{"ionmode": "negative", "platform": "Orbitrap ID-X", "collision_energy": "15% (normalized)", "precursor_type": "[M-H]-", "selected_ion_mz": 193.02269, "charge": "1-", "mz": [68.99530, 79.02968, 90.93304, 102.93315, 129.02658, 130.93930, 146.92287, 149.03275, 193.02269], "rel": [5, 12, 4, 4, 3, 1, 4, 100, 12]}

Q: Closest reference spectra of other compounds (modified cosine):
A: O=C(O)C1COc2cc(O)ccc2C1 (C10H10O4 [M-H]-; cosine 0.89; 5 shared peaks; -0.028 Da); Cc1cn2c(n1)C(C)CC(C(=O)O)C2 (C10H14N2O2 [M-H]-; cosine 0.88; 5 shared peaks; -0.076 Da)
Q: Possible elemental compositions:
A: C11H8ClF (+0.6 ppm), C6H5F3N2O2 (-1.8 ppm), C9H4F2N2O (+4.1 ppm), C7H9F2O2P (-4.4 ppm)
Q: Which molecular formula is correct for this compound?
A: C6H5F3N2O2
Q: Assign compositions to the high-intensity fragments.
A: 149.03275 C5H4F3N2-; 129.02658 C5H3F2N2-; 79.02968 C4H3N2-; 68.99530 CF3-
Q: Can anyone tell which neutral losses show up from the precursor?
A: CO2 (carbon dioxide) to 149.03275
Q: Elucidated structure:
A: Cn1nc(C(F)(F)F)cc1C(=O)O
